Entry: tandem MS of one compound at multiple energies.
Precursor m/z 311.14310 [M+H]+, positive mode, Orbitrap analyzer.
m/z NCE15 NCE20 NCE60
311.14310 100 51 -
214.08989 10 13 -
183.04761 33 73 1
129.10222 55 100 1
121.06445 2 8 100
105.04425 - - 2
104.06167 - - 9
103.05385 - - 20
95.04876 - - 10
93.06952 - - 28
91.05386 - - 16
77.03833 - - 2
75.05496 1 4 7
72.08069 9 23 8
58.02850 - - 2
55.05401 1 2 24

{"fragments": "214.08989 C10H16NO2S+, 183.04761 C9H11O2S+, 129.10222 C6H13N2O+, 103.05385 C8H7+, 91.05386 C7H7+, 72.08069 C4H10N+, 55.05401 C4H7+", "formula": "C15H22N2O3S", "smiles": "CC(c1ccc(S(C)(=O)=O)cc1)N(C)C(=O)NC1CCC1"}
